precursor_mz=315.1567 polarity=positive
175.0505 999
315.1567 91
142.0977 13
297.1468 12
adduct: [M+H]+
formula: C15H18N6O2
smiles: CC(C)c1n[nH]c(CNC(=O)c2ccc3[nH]c(=O)n(C)c3c2)n1
instrument: Orbitrap ID-X
collision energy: NCE 20%
